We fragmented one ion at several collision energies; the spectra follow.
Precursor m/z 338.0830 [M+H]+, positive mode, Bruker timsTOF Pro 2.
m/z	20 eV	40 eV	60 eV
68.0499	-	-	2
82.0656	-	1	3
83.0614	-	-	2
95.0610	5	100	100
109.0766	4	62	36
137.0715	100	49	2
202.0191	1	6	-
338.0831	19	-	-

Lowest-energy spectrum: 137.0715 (C7H9N2O+) on top. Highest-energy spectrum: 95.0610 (C5H7N2+) on top.
Composition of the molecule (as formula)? C16H17Cl2N3O. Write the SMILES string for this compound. Cn1ccc(CCC(=O)N2CCc3c(Cl)cc(Cl)cc3C2)n1. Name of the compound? 1-(5,7-dichloro-1,2,3,4-tetrahydroisoquinolin-2-yl)-3-(1-methyl-1H-pyrazol-3-yl)propan-1-one.
